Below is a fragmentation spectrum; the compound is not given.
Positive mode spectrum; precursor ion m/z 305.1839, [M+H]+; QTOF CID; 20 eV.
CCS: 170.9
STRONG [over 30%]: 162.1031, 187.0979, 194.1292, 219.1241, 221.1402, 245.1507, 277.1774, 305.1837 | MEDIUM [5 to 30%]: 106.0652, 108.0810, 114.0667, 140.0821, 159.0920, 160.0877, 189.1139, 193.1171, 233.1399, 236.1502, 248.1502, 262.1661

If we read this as [M+H]+, the neutral should be 305.1839 - 1.0073 = 304.1766 Da.
Candidates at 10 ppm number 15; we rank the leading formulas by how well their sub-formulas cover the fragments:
C13H20N8O +2.0 ppm, 98%
C17H24N2O3 -6.8 ppm, 94%
C15H23F3N2O +1.2 ppm, 79%
Fragment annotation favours C13H20N8O, with a +2.0 ppm error and RDBE of 8.
Interpreting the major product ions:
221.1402 C11H17N4O+, loss of C2H4N4
219.1241 C11H15N4O+, loss of C2H6N4
194.1292 C10H16N3O+, loss of C3H5N5
189.1139 C10H13N4+, loss of C3H8N4O
187.0979 C10H11N4+, loss of C3H10N4O
162.1031 C9H12N3+, loss of C4H9N5O
160.0877 C9H10N3+, loss of C4H11N5O
159.0920 C10H11N2+, loss of C3H10N6O
140.0821 C6H10N3O+, loss of C7H11N5
Result: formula C13H20N8O, SMILES COCc1n[nH]c(C2CN(c3nnnn3C)CC2C2CC2)n1
